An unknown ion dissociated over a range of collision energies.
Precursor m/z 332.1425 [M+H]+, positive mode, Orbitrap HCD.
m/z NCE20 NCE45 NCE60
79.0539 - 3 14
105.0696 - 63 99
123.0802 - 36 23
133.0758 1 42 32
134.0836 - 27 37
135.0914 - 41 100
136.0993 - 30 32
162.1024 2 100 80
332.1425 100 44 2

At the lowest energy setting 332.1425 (C17H22N3O2S+) is the base peak; at the highest, 135.0914 (C8H11N2+) is.
1. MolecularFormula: C17H21N3O2S
2. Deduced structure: Cc1ccc(C)c(S(=O)(=O)N2CCn3nc4c(c3C2)CCC4)c1
